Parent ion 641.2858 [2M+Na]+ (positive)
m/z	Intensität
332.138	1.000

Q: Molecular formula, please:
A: C18H19N3O2
Q: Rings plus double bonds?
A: 11
Q: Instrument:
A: Bruker timsTOF Pro 2
Q: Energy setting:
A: stepped 20/40/60 eV
Q: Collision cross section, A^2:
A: 266.9
